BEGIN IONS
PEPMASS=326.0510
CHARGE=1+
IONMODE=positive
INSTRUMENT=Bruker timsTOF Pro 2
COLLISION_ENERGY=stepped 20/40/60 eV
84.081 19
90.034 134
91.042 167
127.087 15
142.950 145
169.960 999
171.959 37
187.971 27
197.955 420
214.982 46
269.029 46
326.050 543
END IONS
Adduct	[M+H]+
Formula	C13H16BrN3O2
Smiles	CCN(C(=O)c1nc(C)ccc1Br)C1CCNC1=O
